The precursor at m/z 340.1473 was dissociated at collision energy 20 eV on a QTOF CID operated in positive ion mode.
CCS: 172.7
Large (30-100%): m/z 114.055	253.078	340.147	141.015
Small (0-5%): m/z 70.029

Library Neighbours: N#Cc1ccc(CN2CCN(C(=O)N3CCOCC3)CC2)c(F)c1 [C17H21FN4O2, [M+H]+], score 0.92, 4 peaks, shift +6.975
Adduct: [M+H]+
Formula: C16H19F2N3O3
Precursor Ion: C16H20F2N3O3+
Fragments: 253.078 C12H11F2N2O2+; 141.015 C7H3F2O+; 114.055 C5H8NO2+
Neutral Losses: C4H9NO (morpholine) to 253.078
Groups: amide; urea; benzene ring; piperazine; morpholine; aryl fluoride
Name: 4-[4-(3,4-difluorobenzoyl)piperazine-1-carbonyl]morpholine
Smiles: O=C(c1ccc(F)c(F)c1)N1CCN(C(=O)N2CCOCC2)CC1
